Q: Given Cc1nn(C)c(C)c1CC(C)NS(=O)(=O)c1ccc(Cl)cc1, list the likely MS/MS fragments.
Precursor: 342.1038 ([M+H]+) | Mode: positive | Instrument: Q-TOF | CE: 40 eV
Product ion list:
151.1234|100 <C9H15N2+>
123.0921|22 <C7H11N2+>
109.0764|7 <C6H9N2+>
111.0923|5 <C6H11N2+>
95.0735|4
136.0998|4 <C8H12N2+>
82.0661|3
94.0660|3 <C6H8N+>
CCS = 177.3
